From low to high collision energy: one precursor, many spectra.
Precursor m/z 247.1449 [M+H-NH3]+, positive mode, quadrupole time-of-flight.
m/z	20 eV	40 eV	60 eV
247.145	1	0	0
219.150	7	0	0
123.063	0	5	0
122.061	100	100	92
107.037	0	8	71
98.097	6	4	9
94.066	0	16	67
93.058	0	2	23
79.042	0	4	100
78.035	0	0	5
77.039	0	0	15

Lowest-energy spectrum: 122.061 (C7H8NO+) on top. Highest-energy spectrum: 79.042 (C5H5N+) on top.
What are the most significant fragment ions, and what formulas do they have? 122.061 C7H8NO+, 107.037 C6H5NO+, 94.066 C6H8N+, 93.058 C6H7N+, 79.042 C5H5N+, 77.039 C6H5+
Which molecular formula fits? C14H21N3O2
Annotation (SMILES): CCc1[nH]ccc1C(=O)NC1(C(N)=O)CCCCC1
